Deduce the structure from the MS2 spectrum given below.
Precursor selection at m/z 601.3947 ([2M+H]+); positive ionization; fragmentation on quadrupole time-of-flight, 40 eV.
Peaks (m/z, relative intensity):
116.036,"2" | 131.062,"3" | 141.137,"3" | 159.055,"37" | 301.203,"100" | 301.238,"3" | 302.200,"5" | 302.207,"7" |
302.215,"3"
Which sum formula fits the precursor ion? C34H49N8O2+. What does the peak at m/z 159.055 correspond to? C9H7N2O+. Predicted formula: C17H24N4O. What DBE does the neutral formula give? 8. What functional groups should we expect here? amide; tertiary amine; benzene ring; piperazine; imidazole. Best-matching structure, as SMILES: CCC(C)N1CCN(C(=O)c2ccc3c(c2)ncn3C)CC1.
